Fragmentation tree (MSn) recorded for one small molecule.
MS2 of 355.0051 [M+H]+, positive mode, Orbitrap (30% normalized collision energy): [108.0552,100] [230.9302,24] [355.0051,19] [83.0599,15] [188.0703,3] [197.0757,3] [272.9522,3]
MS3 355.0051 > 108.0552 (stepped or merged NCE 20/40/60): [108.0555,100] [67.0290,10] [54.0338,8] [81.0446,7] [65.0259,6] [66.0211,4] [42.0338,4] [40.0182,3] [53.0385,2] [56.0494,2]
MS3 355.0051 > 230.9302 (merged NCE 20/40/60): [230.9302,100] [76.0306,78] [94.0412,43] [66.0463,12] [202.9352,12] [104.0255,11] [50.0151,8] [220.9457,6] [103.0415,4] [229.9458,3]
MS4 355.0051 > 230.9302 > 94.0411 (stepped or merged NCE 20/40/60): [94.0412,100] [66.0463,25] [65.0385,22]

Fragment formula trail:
C12H12IN4O+ -(C7H6INO)-> C5H6N3+
C12H12IN4O+ -(C5H8N4)-> C7H4IO+
Composition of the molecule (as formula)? C12H11IN4O. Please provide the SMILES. Cn1nccc1C=NNC(=O)c1ccccc1I.
